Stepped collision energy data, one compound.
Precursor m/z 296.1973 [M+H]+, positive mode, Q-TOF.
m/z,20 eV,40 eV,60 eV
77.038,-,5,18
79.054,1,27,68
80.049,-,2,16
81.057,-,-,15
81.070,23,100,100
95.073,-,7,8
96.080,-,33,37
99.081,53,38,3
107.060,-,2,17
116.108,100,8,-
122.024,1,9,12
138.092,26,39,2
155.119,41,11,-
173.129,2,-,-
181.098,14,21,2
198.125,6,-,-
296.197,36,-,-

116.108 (C6H14NO+) dominates at low energy and 81.070 (C6H9+) at high energy.
Fragment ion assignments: 181.098 C9H13N2O2+, 155.119 C8H15N2O+, 138.092 C8H12NO+, 116.108 C6H14NO+, 107.060 C6H7N2+, 99.081 C6H11O+, 96.080 C6H10N+, 81.070 C6H9+
MolecularFormula: C15H25N3O3
In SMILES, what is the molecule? Cc1noc(C)c1C(C)CNC(=O)NC1CCCOCC1
